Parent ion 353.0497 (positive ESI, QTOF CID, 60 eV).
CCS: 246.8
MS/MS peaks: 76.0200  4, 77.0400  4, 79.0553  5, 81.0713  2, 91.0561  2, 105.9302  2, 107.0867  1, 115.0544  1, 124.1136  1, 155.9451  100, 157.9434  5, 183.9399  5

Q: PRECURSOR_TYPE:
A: [M+H]+
Q: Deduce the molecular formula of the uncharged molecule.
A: C15H17BrN2O3
Q: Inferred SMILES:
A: O=C(O)C1CC2CCCCC2N1C(=O)c1ccc(Br)cn1
Q: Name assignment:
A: 1-(5-bromopyridine-2-carbonyl)-octahydro-1H-indole-2-carboxylic acid
